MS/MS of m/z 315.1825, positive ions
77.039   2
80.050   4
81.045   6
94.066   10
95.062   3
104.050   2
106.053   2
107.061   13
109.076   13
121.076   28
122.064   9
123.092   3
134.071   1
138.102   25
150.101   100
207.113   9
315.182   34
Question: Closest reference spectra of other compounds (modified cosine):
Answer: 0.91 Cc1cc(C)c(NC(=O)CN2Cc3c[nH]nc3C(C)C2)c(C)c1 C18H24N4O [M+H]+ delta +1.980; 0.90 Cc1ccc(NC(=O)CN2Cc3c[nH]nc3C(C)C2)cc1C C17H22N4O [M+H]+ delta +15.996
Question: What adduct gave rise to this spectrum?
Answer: [M+H]+
Question: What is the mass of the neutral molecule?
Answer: 314.1743
Question: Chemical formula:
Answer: C17H22N4O2
Question: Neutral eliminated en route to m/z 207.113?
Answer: C6H8N2
Question: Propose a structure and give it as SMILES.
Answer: CCOc1ccc(NC(=O)CN2Cc3c[nH]nc3C(C)C2)cc1
Question: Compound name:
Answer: N-(4-ethoxyphenyl)-2-{7-methyl-2H,4H,5H,6H,7H-pyrazolo[4,3-c]pyridin-5-yl}acetamide
Question: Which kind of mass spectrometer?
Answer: Bruker timsTOF Pro 2
Question: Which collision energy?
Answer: 20/40/60 eV combined
Question: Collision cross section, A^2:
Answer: 184.4
